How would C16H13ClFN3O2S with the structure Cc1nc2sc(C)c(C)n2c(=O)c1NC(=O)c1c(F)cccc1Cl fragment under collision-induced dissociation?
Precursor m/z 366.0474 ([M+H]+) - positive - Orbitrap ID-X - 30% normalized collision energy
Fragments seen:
# peak_mz;I [%]
156.985;14
165.048;10
167.064;46
256.018;2
267.016;3
322.058;8
348.037;100
366.047;17
